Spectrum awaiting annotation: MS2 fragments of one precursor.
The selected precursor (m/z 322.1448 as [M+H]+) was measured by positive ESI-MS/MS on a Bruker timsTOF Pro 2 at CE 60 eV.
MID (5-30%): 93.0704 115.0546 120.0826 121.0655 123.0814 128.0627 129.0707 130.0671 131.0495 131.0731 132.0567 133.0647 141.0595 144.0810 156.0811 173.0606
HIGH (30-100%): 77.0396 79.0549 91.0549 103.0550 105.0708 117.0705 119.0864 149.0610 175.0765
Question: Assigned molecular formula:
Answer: C20H19NO3
Question: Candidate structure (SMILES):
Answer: Cc1ccc(C)c(NC(=O)c2cc(=O)c3c(C)cc(C)cc3o2)c1
